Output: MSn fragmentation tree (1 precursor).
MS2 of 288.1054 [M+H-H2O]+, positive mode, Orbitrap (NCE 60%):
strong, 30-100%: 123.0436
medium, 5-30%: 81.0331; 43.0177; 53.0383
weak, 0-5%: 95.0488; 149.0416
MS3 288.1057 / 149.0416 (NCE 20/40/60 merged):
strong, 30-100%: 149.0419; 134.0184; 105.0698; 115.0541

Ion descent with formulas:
C16H18NO2S+, minus C7H9NO2 gives C9H9S+
Formula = C16H19NO3S
Smiles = Cc1cc(C(=O)NCC2(O)CCCc3sccc32)c(C)o1
